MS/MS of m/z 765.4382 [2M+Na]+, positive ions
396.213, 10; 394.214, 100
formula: C18H33N3O3S
instrument: Bruker timsTOF Pro 2
collision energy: stepped 20/40/60 eV
ccs: 272.7
